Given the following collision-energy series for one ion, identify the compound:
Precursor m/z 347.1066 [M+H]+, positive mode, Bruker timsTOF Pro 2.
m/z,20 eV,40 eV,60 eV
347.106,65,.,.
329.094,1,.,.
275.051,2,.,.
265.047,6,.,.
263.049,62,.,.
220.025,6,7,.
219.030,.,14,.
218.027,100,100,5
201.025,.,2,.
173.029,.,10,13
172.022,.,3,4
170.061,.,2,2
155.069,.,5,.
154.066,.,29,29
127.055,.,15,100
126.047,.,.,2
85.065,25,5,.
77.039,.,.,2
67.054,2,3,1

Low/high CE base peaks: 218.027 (C11H8NO2S+) / 127.055 (C10H7+).
{"fragments": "263.049 C12H11N2O3S+, 218.027 C11H8NO2S+, 173.029 C10H7NS+, 154.066 C11H8N+, 127.055 C10H7+, 85.065 C5H9O+", "formula": "C17H18N2O4S", "smiles": "O=C(CN1c2cccc3cccc(c23)S1(=O)=O)NC1CCOCC1"}
